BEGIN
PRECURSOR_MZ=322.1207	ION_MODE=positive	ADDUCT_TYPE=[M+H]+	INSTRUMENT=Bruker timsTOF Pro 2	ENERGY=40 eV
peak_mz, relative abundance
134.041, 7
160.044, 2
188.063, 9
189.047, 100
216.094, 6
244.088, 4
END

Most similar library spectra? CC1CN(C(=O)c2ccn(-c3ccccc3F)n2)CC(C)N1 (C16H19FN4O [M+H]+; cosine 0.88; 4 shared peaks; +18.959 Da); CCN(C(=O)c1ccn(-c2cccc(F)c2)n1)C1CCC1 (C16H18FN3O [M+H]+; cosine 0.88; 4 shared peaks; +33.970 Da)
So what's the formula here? C15H16FN3O4
Fragment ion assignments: 244.088 C13H11FN3O+; 216.094 C12H11FN3+; 189.047 C10H6FN2O+; 188.063 C10H7FN3+
List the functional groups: carboxylic acid, amide, methoxy, benzene ring, pyrazole, aryl fluoride
Propose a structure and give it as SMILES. COCC(C)(NC(=O)c1ccn(-c2cccc(F)c2)n1)C(=O)O
Chemical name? 2-{[1-(3-fluorophenyl)-1H-pyrazol-3-yl]formamido}-3-methoxy-2-methylpropanoic acid
